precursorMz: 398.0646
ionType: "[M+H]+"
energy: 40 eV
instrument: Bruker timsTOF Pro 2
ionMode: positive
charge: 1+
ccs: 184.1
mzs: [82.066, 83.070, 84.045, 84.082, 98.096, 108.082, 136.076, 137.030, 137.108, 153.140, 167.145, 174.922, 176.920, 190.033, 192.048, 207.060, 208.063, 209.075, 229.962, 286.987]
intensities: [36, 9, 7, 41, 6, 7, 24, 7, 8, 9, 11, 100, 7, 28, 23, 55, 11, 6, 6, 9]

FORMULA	C15H20BrN5OS
SMILES	Cc1c(C(=O)N(C)Cc2csc(Br)c2)nnn1C1CCNCC1
